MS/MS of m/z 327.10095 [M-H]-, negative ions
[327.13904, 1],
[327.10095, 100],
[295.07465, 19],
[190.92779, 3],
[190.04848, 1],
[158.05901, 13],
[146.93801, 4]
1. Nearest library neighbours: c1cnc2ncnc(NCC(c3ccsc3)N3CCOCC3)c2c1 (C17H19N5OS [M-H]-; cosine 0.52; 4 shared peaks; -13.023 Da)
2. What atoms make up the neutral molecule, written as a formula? C17H17ClN4O
3. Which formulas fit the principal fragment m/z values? 295.07465 C16H12ClN4-; 158.05901 C8H6N4-
4. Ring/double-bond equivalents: 11
5. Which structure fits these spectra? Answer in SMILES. COC(C)(CNc1ncnc2cnccc12)c1cccc(Cl)c1
6. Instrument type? Orbitrap ID-X
7. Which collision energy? NCE 20
